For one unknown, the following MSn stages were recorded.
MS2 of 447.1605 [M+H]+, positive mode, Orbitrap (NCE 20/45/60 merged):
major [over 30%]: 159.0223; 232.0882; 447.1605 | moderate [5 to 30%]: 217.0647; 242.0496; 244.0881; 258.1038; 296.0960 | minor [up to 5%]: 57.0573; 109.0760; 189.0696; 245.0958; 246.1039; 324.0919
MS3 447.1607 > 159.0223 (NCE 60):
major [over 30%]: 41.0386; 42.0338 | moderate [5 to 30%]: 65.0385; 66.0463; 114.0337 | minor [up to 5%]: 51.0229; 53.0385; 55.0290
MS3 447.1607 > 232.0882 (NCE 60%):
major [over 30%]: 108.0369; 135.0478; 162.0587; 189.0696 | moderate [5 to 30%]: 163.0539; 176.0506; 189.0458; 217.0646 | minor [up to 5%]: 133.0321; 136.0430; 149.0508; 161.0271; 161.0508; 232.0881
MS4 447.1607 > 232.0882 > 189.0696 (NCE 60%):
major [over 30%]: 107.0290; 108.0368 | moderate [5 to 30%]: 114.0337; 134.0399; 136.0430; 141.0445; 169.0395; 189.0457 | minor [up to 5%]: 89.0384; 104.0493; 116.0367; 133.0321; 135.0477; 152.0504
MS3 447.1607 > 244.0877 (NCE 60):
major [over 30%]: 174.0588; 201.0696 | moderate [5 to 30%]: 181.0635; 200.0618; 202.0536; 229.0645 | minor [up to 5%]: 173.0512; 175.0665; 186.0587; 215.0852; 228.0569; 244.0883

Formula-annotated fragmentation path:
C20H24FN6O3S+ -(C15H17FN4O)-> C5H7N2O2S+
C20H24FN6O3S+ -(C8H13N3O2S)-> C12H11FN3O+ -(C2H3O)-> C10H8FN3+
{"formula": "C20H23FN6O3S", "smiles": "COc1ccc(-c2ncnc(N3CC(N(C)S(=O)(=O)c4c(C)n[nH]c4C)C3)c2F)cc1"}
